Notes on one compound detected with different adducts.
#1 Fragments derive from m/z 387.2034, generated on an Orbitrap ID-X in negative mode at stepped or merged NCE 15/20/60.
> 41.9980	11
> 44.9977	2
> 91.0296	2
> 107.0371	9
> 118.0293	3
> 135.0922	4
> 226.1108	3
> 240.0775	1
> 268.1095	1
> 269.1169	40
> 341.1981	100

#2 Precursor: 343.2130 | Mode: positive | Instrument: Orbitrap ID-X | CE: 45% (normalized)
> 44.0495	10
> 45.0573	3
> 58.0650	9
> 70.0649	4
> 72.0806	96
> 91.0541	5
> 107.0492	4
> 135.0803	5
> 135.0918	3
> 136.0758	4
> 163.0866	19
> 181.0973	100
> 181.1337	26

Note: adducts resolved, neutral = 342.2052 from 387.2034 as [M+HCOO]-, 342.2057 from 343.2130 as [M+H]+.
{"formula": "C19H26N4O2", "fragments": "from the [M+H]+ precursor, 181.1337 C10H17N2O+; 163.0866 C9H11N2O+; 72.0806 C4H10N+; 58.0650 C3H8N+; 44.0495 C2H6N+", "smiles": "CN(C)CCOc1ccc(NC(=O)c2n[nH]c3c2CCCCC3)cc1"}
